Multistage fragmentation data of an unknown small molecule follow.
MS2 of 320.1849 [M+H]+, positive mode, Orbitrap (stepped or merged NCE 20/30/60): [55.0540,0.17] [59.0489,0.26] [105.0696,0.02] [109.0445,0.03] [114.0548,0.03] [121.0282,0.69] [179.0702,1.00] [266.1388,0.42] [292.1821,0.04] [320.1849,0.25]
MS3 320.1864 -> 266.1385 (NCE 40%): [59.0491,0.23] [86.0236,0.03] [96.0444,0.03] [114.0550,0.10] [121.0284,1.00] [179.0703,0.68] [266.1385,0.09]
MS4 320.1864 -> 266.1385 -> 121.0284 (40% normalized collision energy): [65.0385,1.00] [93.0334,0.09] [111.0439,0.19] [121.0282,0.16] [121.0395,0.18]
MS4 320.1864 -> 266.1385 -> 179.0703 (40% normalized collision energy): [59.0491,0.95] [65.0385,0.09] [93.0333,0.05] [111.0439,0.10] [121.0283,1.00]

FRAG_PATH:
C18H26NO4+ -(C4H6)-> C14H20NO4+ -(C7H15NO2)-> C7H5O2+
C18H26NO4+ -(C4H6)-> C14H20NO4+ -(C4H9NO)-> C10H11O3+
Question: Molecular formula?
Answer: C18H25NO4
Question: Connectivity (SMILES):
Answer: COCCOc1ccc(C(=O)N2CCC(OCC3CC3)C2)cc1
